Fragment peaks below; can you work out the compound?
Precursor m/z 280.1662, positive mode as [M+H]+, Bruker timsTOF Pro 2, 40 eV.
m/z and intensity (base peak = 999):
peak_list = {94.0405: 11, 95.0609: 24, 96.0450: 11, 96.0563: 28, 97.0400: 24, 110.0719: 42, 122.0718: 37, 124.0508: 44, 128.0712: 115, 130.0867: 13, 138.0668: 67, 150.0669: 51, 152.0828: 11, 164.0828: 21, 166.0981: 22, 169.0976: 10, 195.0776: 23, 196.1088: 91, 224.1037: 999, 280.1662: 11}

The [M+H]+ assignment implies a neutral mass of 280.1662 - 1.0073 = 279.1589 Da.
Of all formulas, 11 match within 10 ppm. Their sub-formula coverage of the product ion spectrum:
C11H22FN3O4 -1.8 ppm, 86%
C14H21N3O3 +2.3 ppm, 100%
C12H26NO4P -3.7 ppm, 99%
C13H26ClNO3 -4.3 ppm, 85%
C8H22N7O2P +6.0 ppm, 84%
Candidate C14H21N3O3 preferred (+2.3 ppm, RDBE 6); candidates such as C12H26NO4P achieve the same coverage only with more heteroatom kinds.
Which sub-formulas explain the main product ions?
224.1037 C10H14N3O3+, loss of butene (C4H8)
196.1088 C9H14N3O2+, loss of C5H8O
150.0669 C7H8N3O+, loss of C7H14O2
138.0668 C6H8N3O+, loss of C8H14O2
128.0712 C6H10NO2+, loss of C8H12N2O
124.0508 C5H6N3O+, loss of C9H16O2
122.0718 C6H8N3+, loss of C8H14O3
110.0719 C5H8N3+, loss of C9H14O3
Record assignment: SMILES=c1ncc(N2CC3COCC(C2)O3)nc1OCC(C)C; formula=C14H21N3O3
